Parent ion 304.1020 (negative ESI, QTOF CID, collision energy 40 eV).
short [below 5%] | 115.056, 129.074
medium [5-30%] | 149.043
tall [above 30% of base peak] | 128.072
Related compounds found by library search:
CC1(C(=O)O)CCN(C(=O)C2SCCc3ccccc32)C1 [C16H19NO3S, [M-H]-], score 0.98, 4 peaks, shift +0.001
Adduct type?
[M-H]-
State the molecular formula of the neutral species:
C16H19NO3S
Resolved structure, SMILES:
O=C(O)C1CCCN(C(=O)C2SCCc3ccccc32)C1
